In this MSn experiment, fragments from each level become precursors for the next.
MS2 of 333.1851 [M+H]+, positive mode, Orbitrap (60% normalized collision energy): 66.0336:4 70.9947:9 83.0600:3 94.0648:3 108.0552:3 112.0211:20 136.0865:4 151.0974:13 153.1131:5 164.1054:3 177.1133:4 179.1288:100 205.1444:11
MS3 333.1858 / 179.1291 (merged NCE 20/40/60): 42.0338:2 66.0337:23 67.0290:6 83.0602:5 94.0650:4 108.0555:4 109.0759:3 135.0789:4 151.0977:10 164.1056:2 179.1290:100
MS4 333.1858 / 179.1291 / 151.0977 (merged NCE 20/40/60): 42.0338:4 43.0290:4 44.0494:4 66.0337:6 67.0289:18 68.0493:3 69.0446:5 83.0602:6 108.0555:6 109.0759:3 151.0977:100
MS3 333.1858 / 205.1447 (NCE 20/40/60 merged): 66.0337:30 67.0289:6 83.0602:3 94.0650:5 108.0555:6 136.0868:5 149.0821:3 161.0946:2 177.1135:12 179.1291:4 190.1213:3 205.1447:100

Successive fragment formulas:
C16H25N6S+, minus C7H10N2S gives C9H15N4+, minus C2H4 gives C7H11N4+
C16H25N6S+, minus C5H8N2S gives C11H17N4+
Assigned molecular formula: C16H24N6S
Which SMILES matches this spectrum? CCNc1cc(C)nc(N2CCN(Cc3csc(C)n3)CC2)n1
Common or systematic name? N-ethyl-6-methyl-2-{4-[(2-methyl-1,3-thiazol-4-yl)methyl]piperazin-1-yl}pyrimidin-4-amine
